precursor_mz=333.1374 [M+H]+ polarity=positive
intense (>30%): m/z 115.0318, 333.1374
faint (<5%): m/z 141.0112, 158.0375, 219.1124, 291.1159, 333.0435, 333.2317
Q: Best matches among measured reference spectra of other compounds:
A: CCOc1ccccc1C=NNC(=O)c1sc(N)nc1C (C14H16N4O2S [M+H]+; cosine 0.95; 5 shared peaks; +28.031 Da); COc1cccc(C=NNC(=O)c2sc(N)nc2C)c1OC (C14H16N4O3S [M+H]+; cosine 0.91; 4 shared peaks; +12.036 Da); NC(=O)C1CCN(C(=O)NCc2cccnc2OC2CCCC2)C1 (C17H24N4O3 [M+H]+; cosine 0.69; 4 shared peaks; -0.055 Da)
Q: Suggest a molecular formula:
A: C16H20N4O2S
Q: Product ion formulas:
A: 115.0318 C4H7N2S+
Q: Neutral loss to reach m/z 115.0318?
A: C12H14N2O2
Q: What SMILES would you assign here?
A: CCCCOc1ccc(C=NNC(=O)c2sc(N)nc2C)cc1
Q: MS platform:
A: Orbitrap ID-X
Q: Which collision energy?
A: 20% (normalized)
